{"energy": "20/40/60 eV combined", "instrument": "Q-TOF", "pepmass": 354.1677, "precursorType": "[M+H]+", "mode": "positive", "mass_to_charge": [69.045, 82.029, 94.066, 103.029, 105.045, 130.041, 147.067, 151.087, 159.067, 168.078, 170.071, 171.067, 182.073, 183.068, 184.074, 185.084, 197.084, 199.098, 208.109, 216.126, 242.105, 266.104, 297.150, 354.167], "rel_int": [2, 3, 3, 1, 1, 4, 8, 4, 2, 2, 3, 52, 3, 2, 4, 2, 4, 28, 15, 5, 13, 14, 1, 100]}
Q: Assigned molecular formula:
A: C17H19N7O2
Q: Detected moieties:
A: aniline nitrogen, pyridine, pyrrolidine, pyrimidine
Q: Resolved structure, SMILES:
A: Cn1c(N2CCC(Nc3ncc4cccnc4n3)C2)cc(=O)n(C)c1=O
